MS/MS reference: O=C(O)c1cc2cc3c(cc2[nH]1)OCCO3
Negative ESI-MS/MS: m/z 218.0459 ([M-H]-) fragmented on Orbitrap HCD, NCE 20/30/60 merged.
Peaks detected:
strong (>30%): 118.029 [C7H4NO-] 146.024 [C8H4NO2-] 174.056 [C10H8NO2-]
medium (5-30%): 90.034 144.045 [C9H6NO-] 218.046 [C11H8NO4-]
weak (<5%): 116.050 [C8H6N-]
